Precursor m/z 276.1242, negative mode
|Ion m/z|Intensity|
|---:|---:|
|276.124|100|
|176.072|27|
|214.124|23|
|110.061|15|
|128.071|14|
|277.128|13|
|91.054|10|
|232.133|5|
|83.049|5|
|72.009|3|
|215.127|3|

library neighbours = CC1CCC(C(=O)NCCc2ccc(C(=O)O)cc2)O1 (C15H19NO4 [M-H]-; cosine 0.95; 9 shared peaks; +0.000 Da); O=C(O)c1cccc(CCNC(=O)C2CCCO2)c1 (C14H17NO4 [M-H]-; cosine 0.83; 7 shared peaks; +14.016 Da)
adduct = [M-H]-
candidate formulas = C15H19NO4 (+0.2 ppm), C12H20FNO5 (-3.9 ppm), C16H15N5 (-4.6 ppm), C13H16FN5O (-8.7 ppm), C11H15N7O2 (+9.9 ppm); 16 CHNOPSFCl formulas within 10 ppm
formula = C15H19NO4
fragments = 214.124 C14H16NO-, 176.072 C10H10NO2-, 110.061 C6H8NO-
groups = carboxylic acid, amide, benzene ring
smiles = CC1CCC(C(=O)NCCc2cccc(C(=O)O)c2)O1
instrument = Bruker timsTOF Pro 2
collision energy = 20/40/60 eV combined
ccs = 186.9
